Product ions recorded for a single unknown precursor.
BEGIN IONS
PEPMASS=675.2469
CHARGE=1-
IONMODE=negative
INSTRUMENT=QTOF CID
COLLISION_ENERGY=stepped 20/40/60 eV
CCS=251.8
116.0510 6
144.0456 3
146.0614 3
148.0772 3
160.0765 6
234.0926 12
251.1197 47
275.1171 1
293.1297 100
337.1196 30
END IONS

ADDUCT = [2M-H]-
FORMULA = C19H18N2O4
SMILES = CC(=O)N1c2ccccc2CC1C(=O)NC(C(=O)O)c1ccccc1
